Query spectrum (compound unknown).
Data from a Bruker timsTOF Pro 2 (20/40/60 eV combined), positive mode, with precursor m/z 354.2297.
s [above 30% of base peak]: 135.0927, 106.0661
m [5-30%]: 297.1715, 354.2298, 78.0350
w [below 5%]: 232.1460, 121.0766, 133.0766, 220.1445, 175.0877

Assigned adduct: [M+H]+. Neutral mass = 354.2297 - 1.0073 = 353.2224 Da.
Q: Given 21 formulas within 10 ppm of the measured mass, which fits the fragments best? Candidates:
C17H28FN5O2 -0.8 ppm, 95%
C18H32N3O2P -2.2 ppm, 100%
C20H27N5O +2.4 ppm, 100%
C17H31N5OS -7.1 ppm, 95%
Equal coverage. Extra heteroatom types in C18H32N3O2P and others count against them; C20H27N5O stands (+2.4 ppm, RDBE 10).
With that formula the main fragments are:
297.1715 C17H21N4O+, loss of C3H7N
135.0927 C8H11N2+, loss of C12H17N3O
106.0661 C7H8N+, loss of C13H20N4O
78.0350 C5H4N+, loss of C15H24N4O
Fragments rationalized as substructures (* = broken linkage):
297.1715 *C(=O)CCC(CNC(C)c1ccccn1)C(*)c1cnn(C)c1
135.0927 *CNC(C)c1ccccn1
106.0661 *C(C)c1ccccn1
78.0350 *c1ccccn1
Annotated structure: (5R,6S)-1-cyclopropyl-6-(1-methyl-1H-pyrazol-4-yl)-5-({[1-(pyridin-2-yl)ethyl]amino}methyl)piperidin-2-one (C20H27N5O), CC(NCC1CCC(=O)N(C2CC2)C1c1cnn(C)c1)c1ccccn1
